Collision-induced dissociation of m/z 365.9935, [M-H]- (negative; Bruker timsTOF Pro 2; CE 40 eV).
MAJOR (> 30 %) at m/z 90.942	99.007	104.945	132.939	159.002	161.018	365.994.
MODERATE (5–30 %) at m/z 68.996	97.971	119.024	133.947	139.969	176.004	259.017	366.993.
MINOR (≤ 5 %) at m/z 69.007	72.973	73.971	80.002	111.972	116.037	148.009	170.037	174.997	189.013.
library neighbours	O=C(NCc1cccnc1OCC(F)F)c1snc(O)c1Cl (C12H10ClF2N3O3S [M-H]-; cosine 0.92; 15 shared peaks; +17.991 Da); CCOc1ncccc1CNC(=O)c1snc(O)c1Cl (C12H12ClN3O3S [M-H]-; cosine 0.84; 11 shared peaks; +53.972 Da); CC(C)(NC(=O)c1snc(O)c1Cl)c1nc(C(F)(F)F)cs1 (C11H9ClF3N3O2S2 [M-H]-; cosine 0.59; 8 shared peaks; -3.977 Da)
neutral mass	367.0005
formula	C12H9ClF3N3O3S
fragments	132.939 C3ClNOS-, 104.945 C2ClNS-, 99.007 C2H2F3O-
smiles	O=C(NCc1cccnc1OCC(F)(F)F)c1snc(O)c1Cl
